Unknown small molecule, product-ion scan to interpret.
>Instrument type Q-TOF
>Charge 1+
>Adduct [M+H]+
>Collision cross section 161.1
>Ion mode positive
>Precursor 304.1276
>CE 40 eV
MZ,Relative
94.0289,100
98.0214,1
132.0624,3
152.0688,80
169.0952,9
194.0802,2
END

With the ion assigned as [M+H]+, the free molecule has mass 304.1276 - 1.0073 = 303.1203.
Accurate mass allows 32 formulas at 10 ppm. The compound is C13H16F3N3O2 (+2.8 ppm, 6 rings plus double bonds).
Can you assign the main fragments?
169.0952 C6H12F3N2+, loss of C7H5NO2
152.0688 C6H9F3N+, loss of C7H8N2O2
94.0289 C5H4NO+, loss of C8H13F3N2O
Formula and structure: C13H16F3N3O2; CC(=O)N1CC(NC(=O)c2ccc[nH]2)CCC1C(F)(F)F
